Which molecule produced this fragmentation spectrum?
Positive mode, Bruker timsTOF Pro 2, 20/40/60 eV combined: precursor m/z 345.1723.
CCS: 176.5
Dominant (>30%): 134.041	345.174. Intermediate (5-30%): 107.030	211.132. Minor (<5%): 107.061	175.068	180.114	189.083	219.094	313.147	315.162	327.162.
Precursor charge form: [M+H]+. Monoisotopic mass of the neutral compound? 344.1649. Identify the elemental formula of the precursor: C18H22FN4O2+. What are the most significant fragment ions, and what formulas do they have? 315.162 C17H20FN4O+; 313.147 C17H18FN4O+; 134.041 C8H5FN+; 107.030 C7H4F+. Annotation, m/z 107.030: C7H4F+. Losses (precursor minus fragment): CH2O (formaldehyde) to 315.162; CH4O (methanol) to 313.147. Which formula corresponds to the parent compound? C18H21FN4O2. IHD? 10. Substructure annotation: methoxy; secondary amine; nitrile; benzene ring; pyrazole; aryl fluoride. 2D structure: c1c(CNC2CCOC2c2cnn(CCOC)c2)ccc(F)c1C#N.
